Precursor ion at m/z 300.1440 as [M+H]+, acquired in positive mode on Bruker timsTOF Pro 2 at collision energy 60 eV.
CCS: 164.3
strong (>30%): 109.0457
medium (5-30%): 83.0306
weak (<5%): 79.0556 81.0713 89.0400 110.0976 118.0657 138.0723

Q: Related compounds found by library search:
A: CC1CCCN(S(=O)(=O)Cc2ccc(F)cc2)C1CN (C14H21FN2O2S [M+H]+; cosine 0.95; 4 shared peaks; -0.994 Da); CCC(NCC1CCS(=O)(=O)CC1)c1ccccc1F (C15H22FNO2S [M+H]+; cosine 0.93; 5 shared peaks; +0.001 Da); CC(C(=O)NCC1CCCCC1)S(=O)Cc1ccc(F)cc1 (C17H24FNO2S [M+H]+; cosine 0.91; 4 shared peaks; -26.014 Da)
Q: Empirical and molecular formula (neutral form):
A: C15H22FNO2S
Q: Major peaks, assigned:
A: 109.0457 C7H6F+; 81.0713 C6H9+
Q: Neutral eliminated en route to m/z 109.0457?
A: C8H17NO2S
Q: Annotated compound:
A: N-[(3-fluorophenyl)methyl]-2-methanesulfonyl-N-methylcyclohexan-1-amine
Q: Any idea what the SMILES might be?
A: C1(S(C)(=O)=O)CCCCC1N(C)Cc1cccc(F)c1
